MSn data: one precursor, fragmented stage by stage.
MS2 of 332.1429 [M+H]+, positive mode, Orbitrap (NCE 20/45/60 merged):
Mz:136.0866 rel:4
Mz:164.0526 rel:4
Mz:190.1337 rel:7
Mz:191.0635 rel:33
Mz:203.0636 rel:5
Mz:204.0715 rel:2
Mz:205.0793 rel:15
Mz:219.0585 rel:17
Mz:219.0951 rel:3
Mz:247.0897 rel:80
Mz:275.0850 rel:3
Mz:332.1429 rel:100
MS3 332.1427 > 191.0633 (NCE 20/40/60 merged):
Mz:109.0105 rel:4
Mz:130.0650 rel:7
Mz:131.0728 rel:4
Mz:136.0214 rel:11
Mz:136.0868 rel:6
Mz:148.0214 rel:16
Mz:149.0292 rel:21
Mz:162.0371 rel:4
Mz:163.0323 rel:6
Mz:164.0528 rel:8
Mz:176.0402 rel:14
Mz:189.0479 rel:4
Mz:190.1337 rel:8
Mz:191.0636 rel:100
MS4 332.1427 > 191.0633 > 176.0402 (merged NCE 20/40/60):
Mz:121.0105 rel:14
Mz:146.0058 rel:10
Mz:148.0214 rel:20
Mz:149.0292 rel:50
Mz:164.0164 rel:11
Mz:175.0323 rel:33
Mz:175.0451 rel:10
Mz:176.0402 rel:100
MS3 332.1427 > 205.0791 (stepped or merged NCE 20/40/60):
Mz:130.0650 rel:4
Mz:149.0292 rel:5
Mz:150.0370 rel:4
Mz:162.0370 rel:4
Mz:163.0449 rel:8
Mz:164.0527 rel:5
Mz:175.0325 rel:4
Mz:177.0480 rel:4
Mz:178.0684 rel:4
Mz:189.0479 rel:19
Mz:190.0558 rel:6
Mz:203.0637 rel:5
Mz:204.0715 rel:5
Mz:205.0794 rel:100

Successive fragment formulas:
C17H22N3O2S+ -(C7H11NO2)-> C10H11N2S+ -(CH3)-> C9H8N2S+
C17H22N3O2S+ -(C6H9NO2)-> C11H13N2S+
Determine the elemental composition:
C17H21N3O2S
Which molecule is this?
N-cyclopropyl-4-(4-ethyl-1,3-benzothiazol-2-yl)morpholine-2-carboxamide
Output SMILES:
CCc1cccc2sc(N3CCOC(C(=O)NC4CC4)C3)nc12
